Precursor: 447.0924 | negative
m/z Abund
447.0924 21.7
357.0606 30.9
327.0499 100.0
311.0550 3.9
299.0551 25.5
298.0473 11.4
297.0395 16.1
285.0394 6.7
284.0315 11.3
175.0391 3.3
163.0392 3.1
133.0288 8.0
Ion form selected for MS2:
[M-H]-
Possible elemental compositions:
C10H19ClF6N8OS (+0.3 ppm), C21H20O11 (-2.0 ppm), C11H20ClF6N6O2P (+4.2 ppm); 177 CHNOPSFCl formulas within 5 ppm
Which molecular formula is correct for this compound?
C21H20O11
Determine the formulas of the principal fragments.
357.0606 C18H13O8-, 327.0499 C17H11O7-, 299.0551 C16H11O6-, 298.0473 C16H10O6-, 297.0395 C16H9O6-
Which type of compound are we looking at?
Flavonoid glycosides
Predicted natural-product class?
Shikimates and Phenylpropanoids > Flavonoids > Flavones
Canonical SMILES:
O=c1cc(-c2ccc(O)c(O)c2)oc2c(C3OC(CO)C(O)C(O)C3O)c(O)cc(O)c12
Name:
Orientin
Instrument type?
Orbitrap ID-X
Energy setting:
stepped or merged NCE 20/30/60
